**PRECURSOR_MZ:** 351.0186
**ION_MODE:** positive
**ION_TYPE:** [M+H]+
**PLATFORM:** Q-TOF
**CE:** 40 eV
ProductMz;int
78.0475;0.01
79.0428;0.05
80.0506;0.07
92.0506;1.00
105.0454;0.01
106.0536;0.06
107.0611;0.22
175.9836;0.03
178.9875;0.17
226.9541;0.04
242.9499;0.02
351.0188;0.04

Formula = C13H10ClF3N2O2S
Smiles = C(F)(F)(F)c1cc(Cl)ccc1S(=O)(=O)NCc1ccccn1
Name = 4-chloro-N-[(pyridin-2-yl)methyl]-2-(trifluoromethyl)benzene-1-sulfonamide
